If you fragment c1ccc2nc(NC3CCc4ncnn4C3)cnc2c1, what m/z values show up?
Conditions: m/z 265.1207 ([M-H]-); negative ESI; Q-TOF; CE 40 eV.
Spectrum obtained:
```text
81.033 : 9
82.041 : 21
94.041 : 3
117.046 : 10
120.056 : 4
143.062 : 47
144.058 : 100
157.078 : 2
182.071 : 4
184.088 : 19
209.072 : 3
263.105 : 13
```
CCS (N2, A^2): 161.4
